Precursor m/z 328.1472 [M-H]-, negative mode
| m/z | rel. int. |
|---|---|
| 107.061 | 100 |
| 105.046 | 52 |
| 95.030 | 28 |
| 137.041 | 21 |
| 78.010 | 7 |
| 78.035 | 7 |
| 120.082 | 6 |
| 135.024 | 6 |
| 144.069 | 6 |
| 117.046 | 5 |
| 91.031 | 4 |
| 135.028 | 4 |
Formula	C18H20FN3O2
Fragments	137.041 C8H6FO-; 117.046 C7H5N2-; 107.061 C6H7N2-; 105.046 C6H5N2-; 95.030 C6H4F-; 78.035 C5H4N-; 78.010 C3N3-
Smiles	O1C(C)CN(C(=O)c2n[nH]c3c2CCC3)CC1c1ccc(F)cc1
Instrument	Bruker timsTOF Pro 2
Collision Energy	60 eV
Ccs	183.8
